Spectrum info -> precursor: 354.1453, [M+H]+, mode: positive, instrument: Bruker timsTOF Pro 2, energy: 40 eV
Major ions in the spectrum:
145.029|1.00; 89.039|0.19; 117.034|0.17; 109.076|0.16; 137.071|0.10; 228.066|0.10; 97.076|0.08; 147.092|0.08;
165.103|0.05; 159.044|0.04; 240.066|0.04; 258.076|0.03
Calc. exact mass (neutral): 353.1376. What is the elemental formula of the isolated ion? C19H20N3O4+. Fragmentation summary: 228.066 C13H10NO3+; 165.103 C9H13N2O+; 147.092 C9H11N2+; 145.029 C9H5O2+; 137.071 C7H9N2O+; 117.034 C8H5O+; 109.076 C6H9N2+; 97.076 C5H9N2+. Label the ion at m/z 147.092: C9H11N2+. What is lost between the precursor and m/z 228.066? C6H10N2O. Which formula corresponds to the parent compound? C19H19N3O4. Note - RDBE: 12. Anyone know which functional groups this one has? amide; benzene ring; pyrazole. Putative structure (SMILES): Cc1c(C2OCCC2NC(=O)c2cc3ccccc3c(=O)o2)cnn1C. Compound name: N-[(2R,3S)-2-(1,5-dimethyl-1H-pyrazol-4-yl)oxolan-3-yl]-1-oxo-1H-isochromene-3-carboxamide.
